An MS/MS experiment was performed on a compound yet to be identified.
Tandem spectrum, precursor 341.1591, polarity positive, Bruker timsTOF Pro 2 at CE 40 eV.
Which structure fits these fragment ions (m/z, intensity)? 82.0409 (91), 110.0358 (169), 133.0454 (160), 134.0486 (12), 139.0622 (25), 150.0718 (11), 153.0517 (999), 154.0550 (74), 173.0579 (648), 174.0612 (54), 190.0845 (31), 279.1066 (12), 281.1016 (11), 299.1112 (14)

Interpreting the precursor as [M+H]+ gives M = 341.1591 - 1.0073, i.e. 340.1518 Da.
Elemental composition C16H19F3N4O (+2.1 ppm, RDBE 8), picked from 50 formulas within 10 ppm.
Identify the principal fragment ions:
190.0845 C9H11F3N+, loss of C7H9N3O
173.0579 C9H8F3+, loss of C7H12N4O
110.0358 C4H4N3O+, loss of C12H16F3N
Correct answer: CC(C)n1cnnc1CC(=O)NCCc1ccc(C(F)(F)F)cc1 with formula C16H19F3N4O
